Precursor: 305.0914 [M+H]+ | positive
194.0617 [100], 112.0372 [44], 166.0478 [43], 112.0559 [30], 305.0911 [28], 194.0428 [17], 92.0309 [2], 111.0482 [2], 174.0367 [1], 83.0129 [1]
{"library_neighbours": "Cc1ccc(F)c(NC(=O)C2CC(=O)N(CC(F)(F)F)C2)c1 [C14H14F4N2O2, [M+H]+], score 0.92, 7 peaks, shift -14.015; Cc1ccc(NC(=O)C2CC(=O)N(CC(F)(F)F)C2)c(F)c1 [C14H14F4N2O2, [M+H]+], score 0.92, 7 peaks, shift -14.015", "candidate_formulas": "C9H22FN2O2PS2 (-1.0 ppm), C13H12F4N2O2 (+2.1 ppm), C8H15F3N4O3S (+8.0 ppm); 61 CHNOPSFCl formulas within 10 ppm", "formula": "C13H12F4N2O2", "groups": "amide; lactam; benzene ring; trifluoromethyl; aryl fluoride", "name": "N-(2-fluorophenyl)-5-oxo-1-(2,2,2-trifluoroethyl)pyrrolidine-3-carboxamide", "smiles": "O=C(Nc1ccccc1F)C1CC(=O)N(CC(F)(F)F)C1", "instrument": "Bruker timsTOF Pro 2", "collision_energy": "20 eV", "ccs": "165.4"}
